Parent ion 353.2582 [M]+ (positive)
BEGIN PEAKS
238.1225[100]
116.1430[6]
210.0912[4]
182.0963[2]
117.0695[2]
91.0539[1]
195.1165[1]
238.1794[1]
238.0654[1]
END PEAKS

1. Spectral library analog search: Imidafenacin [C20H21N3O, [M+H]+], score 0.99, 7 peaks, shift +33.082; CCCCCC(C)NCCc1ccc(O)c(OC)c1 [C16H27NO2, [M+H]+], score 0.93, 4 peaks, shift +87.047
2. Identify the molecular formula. C23H33N2O+
3. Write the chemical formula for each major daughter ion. 238.1225 C16H16NO+; 210.0912 C14H12NO+; 116.1430 C7H18N+
4. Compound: isopropamide
5. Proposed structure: CC(C)[N+](C)(CCC(C(N)=O)(c1ccccc1)c1ccccc1)C(C)C
6. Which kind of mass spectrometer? Orbitrap ID-X
7. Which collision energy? 30% (normalized)
